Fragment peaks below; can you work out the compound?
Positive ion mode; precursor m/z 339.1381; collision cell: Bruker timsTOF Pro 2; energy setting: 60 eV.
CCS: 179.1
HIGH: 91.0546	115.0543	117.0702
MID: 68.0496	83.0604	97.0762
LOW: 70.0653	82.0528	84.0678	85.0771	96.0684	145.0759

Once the [M+H]+ adduct is accounted for, M = 339.1381 - 1.0073 = 338.1308 Da.
Mass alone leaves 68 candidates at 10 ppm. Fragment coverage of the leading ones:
C17H18N6S -1.6 ppm, 100%
C16H22N2O4S +2.4 ppm, 100%
C18H24Cl2N2 -2.5 ppm, 100%
Spectrum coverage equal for C16H22N2O4S and C17H18N6S. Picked C16H22N2O4S, +2.4 ppm, RDBE 7.
Fragment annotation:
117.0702 C9H9+, loss of C7H14N2O4S
115.0543 C9H7+, loss of C7H16N2O4S
97.0762 C5H9N2+, loss of C11H14O4S
91.0546 C7H7+, loss of C9H16N2O4S; benzyl/tropylium
83.0604 C4H7N2+, loss of C12H16O4S
82.0528 C4H6N2+, loss of C12H17O4S
68.0496 C4H6N+, loss of C12H17NO4S
Which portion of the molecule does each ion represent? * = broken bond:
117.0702 *c1ccc2c(c1)CCC2
115.0543 *c1ccc2c(c1)CCC2
83.0604 *N1CCN(*)CC1
82.0528 *N1CCN(*)CC1
Result: 1-[4-(2,3-dihydro-1H-indene-5-sulfonyl)piperazin-1-yl]-2-methoxyethan-1-one | C16H22N2O4S | COCC(=O)N1CCN(S(=O)(=O)c2ccc3c(c2)CCC3)CC1
